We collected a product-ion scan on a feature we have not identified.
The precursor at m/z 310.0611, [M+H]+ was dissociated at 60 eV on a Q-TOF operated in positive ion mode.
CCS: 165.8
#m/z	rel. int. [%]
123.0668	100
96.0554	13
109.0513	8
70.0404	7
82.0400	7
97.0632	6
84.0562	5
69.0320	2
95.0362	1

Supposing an [M+H]+ ion, M works out to 310.0611 - 1.0073 = 309.0538 Da.
Mass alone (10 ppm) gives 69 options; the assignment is C11H11N5O4S, error +2.1 ppm, RDBE 9.
Sub-formulas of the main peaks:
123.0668 C5H7N4+, loss of C6H5NO4S
109.0513 C4H5N4+, loss of C7H7NO4S
96.0554 C4H6N3+, loss of C7H6N2O4S
84.0562 C3H6N3+, loss of C8H6N2O4S
82.0400 C3H4N3+, loss of C8H8N2O4S
70.0404 C2H4N3+, loss of C9H8N2O4S
Q: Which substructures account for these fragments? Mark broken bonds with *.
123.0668 *N1CCCn2ncnc21
96.0554 *CCn1ncnc1*
84.0562 *Cn1ncnc1*
82.0400 *Cn1ncnc1*
Solution: 4-(4-nitrobenzenesulfonyl)-4H,5H,6H,7H-[1,2,4]triazolo[1,5-a]pyrimidine (C11H11N5O4S), SMILES O=[N+]([O-])c1ccc(S(=O)(=O)N2CCCn3ncnc32)cc1.
